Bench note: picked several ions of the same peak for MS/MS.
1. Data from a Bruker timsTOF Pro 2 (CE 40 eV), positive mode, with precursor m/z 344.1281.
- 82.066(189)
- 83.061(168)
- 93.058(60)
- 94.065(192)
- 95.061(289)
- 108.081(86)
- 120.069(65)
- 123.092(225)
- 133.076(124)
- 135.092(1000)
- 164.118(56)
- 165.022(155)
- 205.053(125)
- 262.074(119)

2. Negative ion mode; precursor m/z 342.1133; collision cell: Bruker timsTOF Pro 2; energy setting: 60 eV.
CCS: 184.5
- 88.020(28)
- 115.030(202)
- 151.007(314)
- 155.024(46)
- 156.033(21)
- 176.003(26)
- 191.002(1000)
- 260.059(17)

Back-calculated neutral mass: 343.1208 from 344.1281 as [M+H]+; 343.1206 from 342.1133 as [M-H]-.
Formula:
C17H18ClN5O
What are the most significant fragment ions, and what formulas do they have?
from the [M+H]+ precursor, 135.092 C8H11N2+; 123.092 C7H11N2+; 95.061 C5H7N2+; 94.065 C6H8N+; 82.066 C5H8N+
So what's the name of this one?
N-(3-chloro-4-cyanophenyl)-2-[2-(1-methyl-1H-pyrazol-5-yl)pyrrolidin-1-yl]acetamide
Proposed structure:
Cn1nccc1C1CCCN1CC(=O)Nc1ccc(C#N)c(Cl)c1
